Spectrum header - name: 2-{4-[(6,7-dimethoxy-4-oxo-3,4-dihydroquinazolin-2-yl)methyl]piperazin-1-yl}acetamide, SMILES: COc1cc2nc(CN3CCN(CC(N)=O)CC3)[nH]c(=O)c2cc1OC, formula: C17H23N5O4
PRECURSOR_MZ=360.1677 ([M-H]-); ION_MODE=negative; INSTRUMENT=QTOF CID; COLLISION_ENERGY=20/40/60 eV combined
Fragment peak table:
161.035 33; 189.030 21; 204.054 29; 302.126 23; 330.121 23; 345.145 17; 360.168 100
CCS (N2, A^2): 194.5
